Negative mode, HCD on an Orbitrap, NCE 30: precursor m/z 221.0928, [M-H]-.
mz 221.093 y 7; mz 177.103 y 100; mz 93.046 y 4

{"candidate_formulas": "C9H16F2N2S (-0.7 ppm), C11H14N2O3 (-1.6 ppm), C6H15ClN6O (+2.2 ppm)", "formula": "C11H14N2O3", "neutral_losses": "CO2 (carbon dioxide) to 177.103", "smiles": "CC(C)(C)C(=O)Nc1ccncc1C(=O)O"}
